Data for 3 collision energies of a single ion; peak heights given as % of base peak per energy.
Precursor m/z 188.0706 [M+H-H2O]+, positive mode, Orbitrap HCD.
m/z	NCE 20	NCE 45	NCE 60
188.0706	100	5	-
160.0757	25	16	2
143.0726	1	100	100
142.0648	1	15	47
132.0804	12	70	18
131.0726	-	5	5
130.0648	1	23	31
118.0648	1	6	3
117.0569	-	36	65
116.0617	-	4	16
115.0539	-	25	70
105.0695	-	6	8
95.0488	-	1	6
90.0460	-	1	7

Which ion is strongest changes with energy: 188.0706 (C11H10NO2+) at the low end, 143.0726 (C10H9N+) at the high end.
FRAGMENTS: 160.0757 C10H10NO+; 143.0726 C10H9N+; 142.0648 C10H8N+; 132.0804 C9H10N+; 130.0648 C9H8N+; 117.0569 C8H7N+; 115.0539 C9H7+
FORMULA: C11H11NO3
SMILES: c1c(CO)c2ccccc2n1CC(=O)O
